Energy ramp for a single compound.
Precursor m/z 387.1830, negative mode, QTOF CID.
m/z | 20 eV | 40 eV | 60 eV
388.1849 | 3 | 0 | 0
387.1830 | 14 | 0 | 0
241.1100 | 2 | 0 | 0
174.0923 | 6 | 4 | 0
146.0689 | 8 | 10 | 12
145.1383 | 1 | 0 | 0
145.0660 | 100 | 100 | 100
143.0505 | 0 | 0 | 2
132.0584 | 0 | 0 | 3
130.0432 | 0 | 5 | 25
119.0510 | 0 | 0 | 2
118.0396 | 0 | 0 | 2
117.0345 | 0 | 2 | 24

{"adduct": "[M-H]-", "formula": "C23H24N4O2", "smiles": "CC(NC(=O)N1CC=C(c2ccc(O)cc2)CC1)c1ccccc1-n1cccn1"}
